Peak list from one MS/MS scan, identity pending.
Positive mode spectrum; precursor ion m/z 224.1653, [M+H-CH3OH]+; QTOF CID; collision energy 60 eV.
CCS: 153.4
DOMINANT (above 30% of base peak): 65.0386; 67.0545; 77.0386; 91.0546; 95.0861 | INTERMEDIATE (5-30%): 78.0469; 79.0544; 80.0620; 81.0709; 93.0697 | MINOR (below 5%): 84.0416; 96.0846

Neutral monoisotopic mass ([M+H-CH3OH]+): 224.1653 + 31.0189 = 255.1842 Da
3 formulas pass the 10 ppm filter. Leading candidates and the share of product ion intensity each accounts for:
C14H25NO3 +3.1 ppm, 98%
C7H22FN7O2 +9.2 ppm, 22%
Evidence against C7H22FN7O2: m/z 95.0861 is matched only by C7H11+ from C14H25NO3.
C14H25NO3 is favoured by the fragmentation data (+3.1 ppm; RDBE 3).
Product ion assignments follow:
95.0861 C7H11+, loss of C6H11NO2
91.0546 C7H7+, loss of C6H15NO2
77.0386 C6H5+, loss of C7H17NO2
67.0545 C5H7+, loss of C8H15NO2
65.0386 C5H5+, loss of C8H17NO2
Substructure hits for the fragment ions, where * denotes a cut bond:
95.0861 *CC1(C*)CCCC1
The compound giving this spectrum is N-{[1-(hydroxymethyl)cyclopentyl]methyl}-2-(1-methoxycyclobutyl)acetamide, C14H25NO3, SMILES COC1(CC(=O)NCC2(CO)CCCC2)CCC1.
